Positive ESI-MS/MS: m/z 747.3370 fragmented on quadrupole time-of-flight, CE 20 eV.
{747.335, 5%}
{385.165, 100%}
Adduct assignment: [2M+Na]+. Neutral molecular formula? C21H22N4O2. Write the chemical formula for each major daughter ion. 385.165 C21H22N4NaO2+.
